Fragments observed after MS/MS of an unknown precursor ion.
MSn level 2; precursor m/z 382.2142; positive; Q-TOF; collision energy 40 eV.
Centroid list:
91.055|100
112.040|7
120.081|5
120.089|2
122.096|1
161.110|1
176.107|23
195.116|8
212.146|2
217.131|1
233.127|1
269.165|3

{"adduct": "[M+H]+", "formula": "C22H27N3O3", "smiles": "O=C(CNC(=O)C1CN(Cc2ccccc2)CCO1)NCCc1ccccc1"}
